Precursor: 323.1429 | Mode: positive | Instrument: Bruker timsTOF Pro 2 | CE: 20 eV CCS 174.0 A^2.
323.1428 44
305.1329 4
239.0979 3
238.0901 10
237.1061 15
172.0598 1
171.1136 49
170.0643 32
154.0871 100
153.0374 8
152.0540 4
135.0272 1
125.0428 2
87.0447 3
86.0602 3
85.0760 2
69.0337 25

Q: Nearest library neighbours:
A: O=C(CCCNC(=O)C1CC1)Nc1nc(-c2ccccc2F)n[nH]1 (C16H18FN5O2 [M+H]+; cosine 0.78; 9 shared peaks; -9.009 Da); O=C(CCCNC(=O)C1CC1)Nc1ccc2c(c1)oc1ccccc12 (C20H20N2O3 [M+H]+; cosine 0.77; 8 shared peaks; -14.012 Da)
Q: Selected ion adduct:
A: [M+H]+
Q: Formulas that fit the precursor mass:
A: C16H19F5O (+0.1 ppm), C16H22N2O3S (+1.6 ppm), C14H24FO5P (+3.4 ppm), C14H21F3N2OS (+9.2 ppm); 45 CHNOPSFCl formulas within 10 ppm
Q: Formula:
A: C16H22N2O3S
Q: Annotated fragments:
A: 305.1329 C16H21N2O2S+; 238.0901 C12H16NO2S+; 237.1061 C12H17N2OS+; 171.1136 C8H15N2O2+; 170.0643 C8H12NOS+; 154.0871 C8H12NO2+; 153.0374 C8H9OS+; 69.0337 C4H5O+
Q: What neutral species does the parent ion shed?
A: H2O (water) to 305.1329
Q: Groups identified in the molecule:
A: amide, thiophene
Q: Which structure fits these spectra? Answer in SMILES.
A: O=C(CCCNC(=O)C1CC1)NCC1OCCc2sccc21
